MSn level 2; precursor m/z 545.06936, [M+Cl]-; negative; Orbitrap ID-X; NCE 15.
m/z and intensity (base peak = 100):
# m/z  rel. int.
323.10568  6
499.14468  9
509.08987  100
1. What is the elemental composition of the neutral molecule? C24H22ClF3N2O3S
2. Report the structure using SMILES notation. O=S(=O)(NCCCN1c2ccccc2CCc2ccc(Cl)cc21)c1ccc(OC(F)(F)F)cc1
3. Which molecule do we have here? RTC-5
